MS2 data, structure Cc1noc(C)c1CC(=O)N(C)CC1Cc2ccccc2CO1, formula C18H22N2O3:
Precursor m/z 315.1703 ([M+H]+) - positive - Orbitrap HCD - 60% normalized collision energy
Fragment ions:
ABUNDANT, > 30 %	129.0703 [C10H9+]; 117.0703 [C9H9+]; 110.0604 [C6H8NO+]; 105.0702 [C8H9+]; 68.0496 [C4H6N+]; 44.0496 [C2H6N+]
LESS ABUNDANT, 5–30 %	160.1129 [C11H14N+]; 131.0860 [C10H11+]; 119.0860 [C9H11+]; 91.0545 [C7H7+]; 43.0180 [C2H3O+]; 42.0340 [C2H4N+]
